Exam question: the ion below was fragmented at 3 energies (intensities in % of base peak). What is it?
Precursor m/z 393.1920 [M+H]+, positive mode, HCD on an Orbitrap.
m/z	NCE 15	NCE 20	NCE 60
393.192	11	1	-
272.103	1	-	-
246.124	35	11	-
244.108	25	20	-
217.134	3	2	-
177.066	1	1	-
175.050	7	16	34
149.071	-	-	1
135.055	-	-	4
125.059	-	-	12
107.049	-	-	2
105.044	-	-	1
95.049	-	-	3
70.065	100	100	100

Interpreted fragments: 246.124 C13H16N3O2+; 244.108 C13H14N3O2+; 175.050 C9H7N2O2+; 70.065 C4H8N+. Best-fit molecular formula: C22H24N4O3. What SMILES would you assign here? COc1cccc(-c2noc(C3CCCN3C(=O)Nc3cc(C)cc(C)c3)n2)c1.
